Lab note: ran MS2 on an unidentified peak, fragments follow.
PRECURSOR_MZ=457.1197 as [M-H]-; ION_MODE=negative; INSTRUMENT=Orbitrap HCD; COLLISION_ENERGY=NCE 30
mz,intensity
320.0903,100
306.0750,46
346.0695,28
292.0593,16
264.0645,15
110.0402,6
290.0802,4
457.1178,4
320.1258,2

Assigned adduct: [M-H]-. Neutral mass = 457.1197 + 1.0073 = 458.1270 Da.
Only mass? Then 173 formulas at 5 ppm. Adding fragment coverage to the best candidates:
C21H20ClFN6O3 +0.1 ppm, 100%
C14H22N10O4S2 +0.6 ppm, 100%
C22H18N8O2S -0.8 ppm, 100%
C16H17F3N8O5 -0.9 ppm, 100%
C26H19FN2O5 -1.8 ppm, 100%
NOTE: C26H19FN2O5 and C14H22N10O4S2 tie on coverage -> reporting C26H19FN2O5 (-1.8 ppm, RDBE 18)
Major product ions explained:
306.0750 C18H12NO4-, loss of C8H6FNO
292.0593 C17H10NO4-, loss of C9H8FNO
290.0802 C18H12NO3-, loss of C8H6FNO2
264.0645 C16H10NO3-, loss of C10H8FNO2
110.0402 C6H5FN-, loss of C20H13NO5
Record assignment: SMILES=O=C(Cn1cc(C(=O)c2ccccc2)c(=O)c2cc3c(cc21)OCCO3)Nc1ccc(F)cc1; formula=C26H19FN2O5
